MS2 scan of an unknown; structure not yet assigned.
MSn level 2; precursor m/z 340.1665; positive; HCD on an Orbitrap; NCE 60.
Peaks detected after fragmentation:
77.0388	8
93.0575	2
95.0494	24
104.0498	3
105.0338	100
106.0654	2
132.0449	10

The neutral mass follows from [M+H]+ as 340.1665 - 1.0073 = 339.1592 Da.
Mass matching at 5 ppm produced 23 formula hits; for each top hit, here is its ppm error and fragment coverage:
C16H22FN3O4 -0.6 ppm, 100%
C12H21N9OS +0.7 ppm, 100%
C19H21N3O3 +2.7 ppm, 100%
Coverage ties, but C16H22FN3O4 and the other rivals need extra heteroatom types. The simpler C19H21N3O3 is right (+2.7 ppm; RDBE 11).
Candidate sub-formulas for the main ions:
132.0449 C8H6NO+, loss of C11H16N2O2
105.0338 C7H5O+, loss of C12H17N3O2; benzoyl
77.0388 C6H5+, loss of C13H17N3O3; phenyl
Fragment-to-structure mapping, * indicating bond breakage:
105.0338 *C(=O)c1ccccc1
77.0388 *c1ccccc1
Record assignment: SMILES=O=C(NC(Cc1cccnc1)C(=O)NC1CCOC1)c1ccccc1; formula=C19H21N3O3
